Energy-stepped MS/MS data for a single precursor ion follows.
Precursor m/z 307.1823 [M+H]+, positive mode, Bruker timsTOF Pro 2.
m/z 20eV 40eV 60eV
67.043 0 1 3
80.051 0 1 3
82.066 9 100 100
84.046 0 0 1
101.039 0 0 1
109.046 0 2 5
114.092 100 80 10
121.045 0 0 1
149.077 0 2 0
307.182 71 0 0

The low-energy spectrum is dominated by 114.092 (C6H12NO+), the high-energy spectrum by 82.066 (C5H8N+).
1. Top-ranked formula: C17H23FN2O2
2. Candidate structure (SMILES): COC1CC(C(=O)NCC2(c3cccc(F)c3)CC2)N(C)C1
3. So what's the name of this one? (2S,4S)-N-{[1-(3-fluorophenyl)cyclopropyl]methyl}-4-methoxy-1-methylpyrrolidine-2-carboxamide
